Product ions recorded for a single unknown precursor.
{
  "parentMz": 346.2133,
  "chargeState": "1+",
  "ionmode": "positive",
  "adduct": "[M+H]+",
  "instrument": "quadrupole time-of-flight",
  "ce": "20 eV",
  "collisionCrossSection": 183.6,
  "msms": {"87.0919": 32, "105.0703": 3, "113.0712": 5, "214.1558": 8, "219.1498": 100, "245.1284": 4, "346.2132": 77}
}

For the [M+H]+ case the neutral comes to 346.2133 - 1.0073 = 345.2060 Da.
26 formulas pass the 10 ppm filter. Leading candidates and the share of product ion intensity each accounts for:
C19H27N3O3 +2.3 ppm, 100%
C13H28N7O2P +5.3 ppm, 100%
C12H24FN9O2 +6.7 ppm, 100%
Candidate C19H27N3O3 preferred (+2.3 ppm, RDBE 8); candidates such as C13H28N7O2P achieve the same coverage only with more heteroatom kinds.
So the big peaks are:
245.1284 C14H17N2O2+, loss of C5H11NO
219.1498 C13H19N2O+, loss of C6H9NO2
214.1558 C10H20N3O2+, loss of C9H8O
113.0712 C5H9N2O+, loss of C14H19NO2
87.0919 C4H11N2+, loss of C15H17NO3
The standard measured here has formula C19H27N3O3 and structure Cc1ccccc1CC(=O)N1CCN(C(=O)NCC2CCCO2)CC1.
